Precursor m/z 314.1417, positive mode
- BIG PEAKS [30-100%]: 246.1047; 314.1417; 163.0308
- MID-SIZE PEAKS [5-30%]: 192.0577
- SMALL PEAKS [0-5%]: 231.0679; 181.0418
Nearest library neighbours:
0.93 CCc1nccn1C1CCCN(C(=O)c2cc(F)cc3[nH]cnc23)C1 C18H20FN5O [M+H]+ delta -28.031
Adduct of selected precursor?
[M+H]+
Molecule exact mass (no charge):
313.1339
Candidate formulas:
C16H16FN5O (+1.7 ppm), C13H17F2N5O2 (-1.9 ppm), C14H21FN3O2P (-3.6 ppm), C14H26Cl2FNO (-10.0 ppm); 34 CHNOPSFCl formulas within 10 ppm
Which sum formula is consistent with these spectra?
C16H16FN5O
Assign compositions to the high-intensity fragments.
246.1047 C13H13FN3O+; 192.0577 C9H7FN3O+; 163.0308 C8H4FN2O+
Identify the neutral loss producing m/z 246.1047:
C3H4N2
Give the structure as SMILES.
C1CCC(n2ccnc2)CN1C(=O)c1cc(F)cc2[nH]cnc12
Identify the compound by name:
6-fluoro-4-[3-(1H-imidazol-1-yl)piperidine-1-carbonyl]-1H-1,3-benzodiazole
Which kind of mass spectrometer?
Bruker timsTOF Pro 2
Which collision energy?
20 eV
CCS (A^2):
169.3
